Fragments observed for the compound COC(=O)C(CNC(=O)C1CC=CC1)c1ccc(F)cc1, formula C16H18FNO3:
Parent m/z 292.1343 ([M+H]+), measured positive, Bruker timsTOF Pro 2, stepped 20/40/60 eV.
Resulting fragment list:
Mz 260.1087 Int 52 | Mz 232.1139 Int 74 | Mz 198.0934 Int 43 | Mz 166.0669 Int 38 | Mz 138.0720 Int 100 | Mz 121.0454 Int 23 | Mz 95.0497 Int 20 | Mz 67.0553 Int 38
